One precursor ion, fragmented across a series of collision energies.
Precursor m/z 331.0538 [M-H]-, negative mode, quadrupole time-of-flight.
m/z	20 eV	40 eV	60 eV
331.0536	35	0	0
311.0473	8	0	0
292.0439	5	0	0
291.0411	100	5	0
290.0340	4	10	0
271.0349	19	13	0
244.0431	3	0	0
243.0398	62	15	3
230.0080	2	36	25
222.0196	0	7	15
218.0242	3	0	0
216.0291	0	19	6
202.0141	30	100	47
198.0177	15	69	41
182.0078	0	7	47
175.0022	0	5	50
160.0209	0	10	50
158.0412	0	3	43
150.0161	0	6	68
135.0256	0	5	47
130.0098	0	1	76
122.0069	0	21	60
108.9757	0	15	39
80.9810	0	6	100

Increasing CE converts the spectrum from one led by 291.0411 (C14H9F2N2OS-) to one led by 80.9810 (C4HS-).
Best-fit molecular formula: C14H12F4N2OS
Propose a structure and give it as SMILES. Cc1nc(CC(=O)NC(c2ccc(F)cc2)C(F)(F)F)cs1
